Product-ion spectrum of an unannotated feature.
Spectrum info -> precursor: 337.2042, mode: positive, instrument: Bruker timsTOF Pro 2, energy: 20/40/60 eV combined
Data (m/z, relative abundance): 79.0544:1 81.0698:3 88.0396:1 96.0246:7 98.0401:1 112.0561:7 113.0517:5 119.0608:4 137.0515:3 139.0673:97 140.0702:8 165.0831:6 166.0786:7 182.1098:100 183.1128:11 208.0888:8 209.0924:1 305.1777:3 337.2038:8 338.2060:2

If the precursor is [M+H]+, then M = 337.2042 - 1.0073 = 336.1969 Da.
How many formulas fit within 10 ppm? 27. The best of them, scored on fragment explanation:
C17H25FN4O2 +2.3 ppm, 95%
C10H22F2N10O +6.9 ppm, 84%
C12H23F3N8 -8.5 ppm, 80%
C15H24F4N4 +9.6 ppm, 80%
C22H25FN2 -9.7 ppm, 87%
C22H25FN2 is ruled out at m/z 208.0888, a fragment that C17H25FN4O2 explains as C10H11FN3O+.
Record: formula C17H25FN4O2; mass accuracy +2.3 ppm; RDBE 7; chosen by fragment support.
Fragment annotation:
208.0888 C10H11FN3O+, loss of C7H15NO
182.1098 C9H13FN3+, loss of C8H13NO2
166.0786 C8H9FN3+, loss of C9H17NO2
165.0831 C9H10FN2+, loss of C8H16N2O2
139.0673 C7H8FN2+, loss of C10H18N2O2
113.0517 C5H6FN2+, loss of C12H20N2O2
96.0246 C5H3FN+, loss of C12H23N3O2
Which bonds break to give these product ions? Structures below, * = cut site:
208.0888 *C(=O)N1CCN(c2ncccc2F)CC1
182.1098 *N1CCN(c2ncccc2F)CC1
165.0831 *CCN(CC*)c1ncccc1F
113.0517 *N(*)c1ncccc1F
Record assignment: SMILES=COC1CCCCC1NC(=O)N1CCN(c2ncccc2F)CC1; formula=C17H25FN4O2
